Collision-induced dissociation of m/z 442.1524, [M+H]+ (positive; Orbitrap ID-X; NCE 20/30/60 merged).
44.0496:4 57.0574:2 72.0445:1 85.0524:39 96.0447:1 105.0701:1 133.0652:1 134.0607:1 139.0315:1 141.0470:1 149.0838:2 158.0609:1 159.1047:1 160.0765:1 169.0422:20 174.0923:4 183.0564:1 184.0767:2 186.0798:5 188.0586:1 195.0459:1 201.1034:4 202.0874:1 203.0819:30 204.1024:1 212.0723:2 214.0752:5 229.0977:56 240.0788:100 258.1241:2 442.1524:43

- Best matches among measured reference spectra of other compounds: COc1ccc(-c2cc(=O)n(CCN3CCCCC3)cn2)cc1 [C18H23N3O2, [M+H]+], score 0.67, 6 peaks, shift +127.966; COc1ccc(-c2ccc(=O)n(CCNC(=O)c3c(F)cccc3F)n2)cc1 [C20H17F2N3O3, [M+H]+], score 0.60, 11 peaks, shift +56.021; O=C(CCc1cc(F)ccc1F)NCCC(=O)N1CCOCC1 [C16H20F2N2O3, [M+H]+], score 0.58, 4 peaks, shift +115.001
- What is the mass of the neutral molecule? 441.1455
- Formulas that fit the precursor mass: C15H28ClN5O6S (+0.5 ppm), C23H24ClN3O4 (-0.9 ppm), C14H25F6N5S2 (-1.0 ppm), C15H27F4NO7S (+1.6 ppm), C14H23ClF3N9S (+3.1 ppm); 106 CHNOPSFCl formulas within 5 ppm
- Formula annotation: C23H24ClN3O4
- Molecular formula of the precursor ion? C23H25ClN3O4+
- For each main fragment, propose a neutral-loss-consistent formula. 240.0788 C12H15ClNO2+, 229.0977 C13H13N2O2+, 85.0524 C4H7NO+
- Give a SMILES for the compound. COc1ccc(-c2ccc(=O)n(CCNC(=O)COc3cc(C)c(Cl)c(C)c3)n2)cc1
